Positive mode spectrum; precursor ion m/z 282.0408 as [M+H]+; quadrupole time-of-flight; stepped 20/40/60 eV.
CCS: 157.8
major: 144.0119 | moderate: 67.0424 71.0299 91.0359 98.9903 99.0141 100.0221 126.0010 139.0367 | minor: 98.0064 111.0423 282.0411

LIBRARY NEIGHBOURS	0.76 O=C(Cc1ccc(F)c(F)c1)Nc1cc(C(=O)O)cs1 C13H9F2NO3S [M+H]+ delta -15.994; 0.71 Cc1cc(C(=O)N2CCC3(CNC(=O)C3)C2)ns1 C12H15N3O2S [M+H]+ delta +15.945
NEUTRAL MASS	281.0333
CANDIDATE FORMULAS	C10H10F3NO3S (+0.6 ppm), C13H12FNOS2 (-3.2 ppm), C10H7F4NO4 (+8.6 ppm), C6H12ClF3N3O2P (+9.8 ppm); 45 CHNOPSFCl formulas within 10 ppm
FORMULA	C10H10F3NO3S
FRAGMENTS	144.0119 C5H6NO2S+; 139.0367 C5H6F3O+; 126.0010 C5H4NOS+; 100.0221 C4H6NS+; 99.0141 C4H5NS+; 98.9903 C4H3OS+; 91.0359 C4H5F2+; 67.0424 C4H5N+
RDBE	5
GROUPS	carboxylic acid, amide, thiophene, trifluoromethyl
SMILES	CC(CC(=O)Nc1cc(C(=O)O)cs1)C(F)(F)F
